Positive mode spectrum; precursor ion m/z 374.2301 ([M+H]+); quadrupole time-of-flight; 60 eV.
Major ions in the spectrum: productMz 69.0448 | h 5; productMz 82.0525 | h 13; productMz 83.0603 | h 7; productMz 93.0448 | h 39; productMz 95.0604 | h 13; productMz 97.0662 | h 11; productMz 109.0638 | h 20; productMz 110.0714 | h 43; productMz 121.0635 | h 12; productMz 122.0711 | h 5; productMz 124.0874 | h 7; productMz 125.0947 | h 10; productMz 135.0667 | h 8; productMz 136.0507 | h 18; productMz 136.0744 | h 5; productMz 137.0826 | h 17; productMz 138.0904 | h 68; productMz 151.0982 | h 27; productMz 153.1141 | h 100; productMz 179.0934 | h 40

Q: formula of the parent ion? C18H28N7O2+. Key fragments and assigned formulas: 179.0934 C8H11N4O+, 153.1141 C7H13N4+, 138.0904 C8H12NO+, 110.0714 C5H8N3+, 93.0448 C5H5N2+. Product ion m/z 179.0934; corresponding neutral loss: C10H17N3O. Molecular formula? C18H27N7O2. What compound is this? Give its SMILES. Cc1cc(NC(=O)NC2CCOC2c2cnn(C(C)C)c2)c(N(C)C)nn1.
